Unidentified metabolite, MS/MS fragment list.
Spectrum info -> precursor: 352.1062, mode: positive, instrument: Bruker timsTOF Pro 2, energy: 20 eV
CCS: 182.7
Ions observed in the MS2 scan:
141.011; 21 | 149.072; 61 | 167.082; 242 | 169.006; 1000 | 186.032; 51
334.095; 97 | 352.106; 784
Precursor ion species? [M+H]+
Empirical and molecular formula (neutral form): C16H18ClN3O4
Which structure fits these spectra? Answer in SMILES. C1(Oc2cnn(C)c2)COCC1NC(=O)c1cc(Cl)cc(OC)c1
What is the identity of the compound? 3-chloro-5-methoxy-N-[(3S,4S)-4-[(1-methyl-1H-pyrazol-4-yl)oxy]oxolan-3-yl]benzamide
